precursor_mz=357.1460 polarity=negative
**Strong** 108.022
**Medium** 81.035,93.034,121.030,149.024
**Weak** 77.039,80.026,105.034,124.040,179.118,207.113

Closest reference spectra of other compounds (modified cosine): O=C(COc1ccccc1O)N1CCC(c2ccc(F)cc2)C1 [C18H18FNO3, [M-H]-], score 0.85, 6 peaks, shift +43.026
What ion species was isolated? [M-H]-
Identify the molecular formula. C19H22N2O5
Which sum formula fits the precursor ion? C19H21N2O5-
What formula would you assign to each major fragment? 207.113 C11H15N2O2-, 149.024 C8H5O3-, 121.030 C7H5O2-, 108.022 C6H4O2-, 93.034 C6H5O-, 81.035 C5H5O-
Fragment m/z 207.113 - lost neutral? C8H6O3
Connectivity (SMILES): Cc1occc1C(=O)NC1CCN(C(=O)COc2ccccc2O)CC1
Instrument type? Bruker timsTOF Pro 2
Collision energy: 60 eV
Collision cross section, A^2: 183.0
